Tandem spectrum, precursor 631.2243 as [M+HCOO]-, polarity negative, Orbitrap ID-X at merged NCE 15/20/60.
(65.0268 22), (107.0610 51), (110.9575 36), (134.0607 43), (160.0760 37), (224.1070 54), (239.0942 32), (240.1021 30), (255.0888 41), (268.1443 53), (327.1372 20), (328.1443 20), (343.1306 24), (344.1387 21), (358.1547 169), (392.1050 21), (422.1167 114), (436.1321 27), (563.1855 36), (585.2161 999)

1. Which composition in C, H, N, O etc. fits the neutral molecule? C32H34N4O5S
2. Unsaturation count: 18
3. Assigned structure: COc1ccc(-c2cccc(C(=O)N(C)C)c2)cc1S(=O)(=O)Nc1cccc(NCCNC(=O)c2cccc(C)c2)c1
4. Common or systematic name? Orexin 2 Receptor Agonist
